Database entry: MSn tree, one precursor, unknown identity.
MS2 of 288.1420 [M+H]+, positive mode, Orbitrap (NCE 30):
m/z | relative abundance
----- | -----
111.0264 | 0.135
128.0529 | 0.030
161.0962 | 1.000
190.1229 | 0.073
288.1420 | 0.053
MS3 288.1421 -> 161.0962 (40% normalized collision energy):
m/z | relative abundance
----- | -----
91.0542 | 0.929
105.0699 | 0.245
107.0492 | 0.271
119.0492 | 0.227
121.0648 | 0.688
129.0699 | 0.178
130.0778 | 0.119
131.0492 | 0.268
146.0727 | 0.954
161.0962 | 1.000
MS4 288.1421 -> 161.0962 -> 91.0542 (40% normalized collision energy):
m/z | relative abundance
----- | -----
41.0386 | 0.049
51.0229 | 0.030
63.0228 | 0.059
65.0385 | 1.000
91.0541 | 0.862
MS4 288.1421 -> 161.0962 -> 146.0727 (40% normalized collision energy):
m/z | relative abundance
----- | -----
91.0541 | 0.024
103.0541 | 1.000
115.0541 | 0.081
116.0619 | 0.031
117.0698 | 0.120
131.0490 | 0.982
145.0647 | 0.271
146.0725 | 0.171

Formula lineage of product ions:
C17H22NOS+ -(C6H9NS)-> C11H13O+ -(C4H6O)-> C7H7+
C17H22NOS+ -(C6H9NS)-> C11H13O+ -(CH3)-> C10H10O+
Q: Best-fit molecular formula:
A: C17H21NOS
Q: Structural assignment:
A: COc1cccc2c1CCC(NCCc1cccs1)C2
